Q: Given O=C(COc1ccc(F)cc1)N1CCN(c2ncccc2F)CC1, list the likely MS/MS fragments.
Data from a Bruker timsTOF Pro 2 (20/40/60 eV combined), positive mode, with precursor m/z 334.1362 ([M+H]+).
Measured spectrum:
big peaks (30-100%):
334.137; 137.051; 139.067; 125.047
mid-size peaks (5-30%):
95.030; 182.109; 113.052; 96.026; 196.077; 97.045; 165.083; 85.053; 194.109; 180.094
small peaks (0-5%):
75.024; 123.036; 151.067; 77.039; 163.068; 112.056
Collision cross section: 167.1
